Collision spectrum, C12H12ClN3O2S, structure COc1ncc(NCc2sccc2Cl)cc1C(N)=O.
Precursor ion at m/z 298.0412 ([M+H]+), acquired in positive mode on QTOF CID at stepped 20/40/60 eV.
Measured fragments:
STRONG (>30%)	281.0158	130.9727
MEDIUM (5-30%)	187.0338	298.0420
WEAK (<5%)	223.0100	163.0514	237.9973	203.0282	245.0388
